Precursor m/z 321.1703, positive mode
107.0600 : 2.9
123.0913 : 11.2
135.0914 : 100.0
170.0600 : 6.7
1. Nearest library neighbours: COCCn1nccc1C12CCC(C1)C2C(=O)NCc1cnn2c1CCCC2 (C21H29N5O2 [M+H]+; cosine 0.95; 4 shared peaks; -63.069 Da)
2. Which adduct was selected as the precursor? [M+H]+
3. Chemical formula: C19H20N4O
4. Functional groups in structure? amide, benzene ring, pyrazole
5. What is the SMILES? N(Cc1cnn2c1CCCC2)C(=O)c1ccc(-n2cccc2)cc1
6. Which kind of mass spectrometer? Orbitrap ID-X
7. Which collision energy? NCE 45%
